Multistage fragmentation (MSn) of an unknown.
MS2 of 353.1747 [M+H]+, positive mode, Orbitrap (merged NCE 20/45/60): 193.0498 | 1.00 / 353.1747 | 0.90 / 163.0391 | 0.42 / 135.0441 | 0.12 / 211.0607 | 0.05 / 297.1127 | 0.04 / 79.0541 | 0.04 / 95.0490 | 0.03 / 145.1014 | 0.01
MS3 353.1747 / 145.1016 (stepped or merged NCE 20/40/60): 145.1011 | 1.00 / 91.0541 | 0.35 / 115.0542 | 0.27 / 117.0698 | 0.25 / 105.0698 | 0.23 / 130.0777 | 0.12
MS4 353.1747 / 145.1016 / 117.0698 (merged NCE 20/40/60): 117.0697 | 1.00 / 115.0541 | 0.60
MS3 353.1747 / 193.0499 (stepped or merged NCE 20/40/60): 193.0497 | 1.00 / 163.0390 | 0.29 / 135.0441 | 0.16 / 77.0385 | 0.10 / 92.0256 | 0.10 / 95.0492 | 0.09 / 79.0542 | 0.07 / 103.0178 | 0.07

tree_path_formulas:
C22H25O4+, minus C11H12O4 gives C11H13+, minus C2H4 gives C9H9+
C22H25O4+, minus C12H16 gives C10H9O4+
Formula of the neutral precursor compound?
C22H24O4
NP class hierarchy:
Shikimates and Phenylpropanoids > Flavonoids
Deduced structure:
COc1cc(OC)c2c(c1CC=C(C)C)OC(c1ccccc1)CC2=O
What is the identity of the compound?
candidone
